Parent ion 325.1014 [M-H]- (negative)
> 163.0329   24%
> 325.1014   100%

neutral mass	326.1089
formula	C18H18N2O2S
smiles	COc1ccc(CCC(=O)Nc2nc3ccc(C)cc3s2)cc1
instrument	Orbitrap ID-X
collision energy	NCE 20
